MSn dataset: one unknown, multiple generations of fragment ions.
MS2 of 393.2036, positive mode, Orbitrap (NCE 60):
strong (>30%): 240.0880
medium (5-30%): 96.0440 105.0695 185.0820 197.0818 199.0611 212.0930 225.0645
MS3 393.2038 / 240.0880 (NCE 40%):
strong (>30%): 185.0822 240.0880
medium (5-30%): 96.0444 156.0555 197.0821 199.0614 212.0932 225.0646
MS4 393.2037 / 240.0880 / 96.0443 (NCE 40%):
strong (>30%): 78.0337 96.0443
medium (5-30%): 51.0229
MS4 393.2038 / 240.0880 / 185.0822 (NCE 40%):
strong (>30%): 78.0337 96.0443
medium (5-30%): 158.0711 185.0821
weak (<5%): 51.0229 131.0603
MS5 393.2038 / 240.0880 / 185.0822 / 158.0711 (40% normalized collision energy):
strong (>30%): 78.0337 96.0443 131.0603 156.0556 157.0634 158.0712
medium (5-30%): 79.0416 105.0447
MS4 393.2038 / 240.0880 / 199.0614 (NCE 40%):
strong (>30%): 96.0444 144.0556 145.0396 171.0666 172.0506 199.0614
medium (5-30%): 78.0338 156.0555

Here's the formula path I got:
C21H25N6O2+, minus C9H15NO gives C12H10N5O+, minus C2HNO gives C10H9N4+, minus CHN gives C9H8N3+
C21H25N6O2+, minus C9H15NO gives C12H10N5O+, minus C2H3N gives C10H7N4O+
1. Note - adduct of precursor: [M+H]+
2. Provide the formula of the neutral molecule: C21H24N6O2
3. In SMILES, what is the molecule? COC1C2CC3CN(C(=O)Nc4c(-c5cnn(C)c5)nc5ccccn45)C1C3C2
